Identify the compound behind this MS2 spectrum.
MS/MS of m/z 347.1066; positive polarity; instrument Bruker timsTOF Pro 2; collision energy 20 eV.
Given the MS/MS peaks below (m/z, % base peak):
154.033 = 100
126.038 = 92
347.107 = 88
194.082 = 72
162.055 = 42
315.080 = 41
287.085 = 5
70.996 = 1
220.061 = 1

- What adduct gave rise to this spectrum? [M+H]+
- What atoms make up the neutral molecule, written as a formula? C17H18N2O4S
- What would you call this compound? methyl 4-[2-(2-ethyl-1,3-thiazol-4-yl)acetyl]-3,4-dihydro-2H-1,4-benzoxazine-8-carboxylate
- Any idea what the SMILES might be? CCc1nc(CC(=O)N2CCOc3c(C(=O)OC)cccc32)cs1
